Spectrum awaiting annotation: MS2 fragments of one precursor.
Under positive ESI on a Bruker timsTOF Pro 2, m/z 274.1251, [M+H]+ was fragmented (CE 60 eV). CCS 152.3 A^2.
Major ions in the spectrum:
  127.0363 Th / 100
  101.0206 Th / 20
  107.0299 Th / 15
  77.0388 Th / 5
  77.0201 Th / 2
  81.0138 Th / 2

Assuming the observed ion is [M+H]+, M is 274.1251 - 1.0073 = 273.1178 Da.
20 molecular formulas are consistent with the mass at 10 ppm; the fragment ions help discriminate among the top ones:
C13H17F2NO3 +0.6 ppm, 100%
C8H15N7O4 -2.7 ppm, 89%
C10H18F3NO4 -3.5 ppm, 95%
C11H14F3N5 -8.4 ppm, 100%
C11H16F5NO +9.6 ppm, 95%
Although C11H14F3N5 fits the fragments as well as C13H17F2NO3 does, the formula is C13H17F2NO3 (+0.6 ppm, RDBE 5).
Main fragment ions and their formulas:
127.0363 C7H5F2+, loss of C6H13NO3
77.0388 C6H5+, loss of C7H13F2NO3; phenyl
Pretty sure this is 3-{[(2,6-difluorophenyl)methyl](ethyl)amino}-2-hydroxy-2-methylpropanoic acid, C13H17F2NO3, SMILES CCN(Cc1c(F)cccc1F)CC(C)(O)C(=O)O.
